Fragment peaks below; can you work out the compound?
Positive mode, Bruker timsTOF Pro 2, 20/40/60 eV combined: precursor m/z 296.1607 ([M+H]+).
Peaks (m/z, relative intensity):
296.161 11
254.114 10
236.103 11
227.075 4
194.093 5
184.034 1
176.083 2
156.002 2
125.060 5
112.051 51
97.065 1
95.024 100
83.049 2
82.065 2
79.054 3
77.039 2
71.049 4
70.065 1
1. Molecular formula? C14H21N3O4
2. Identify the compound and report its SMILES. CC(C)n1nccc1C(=O)NC1(CC(=O)O)CCOCC1
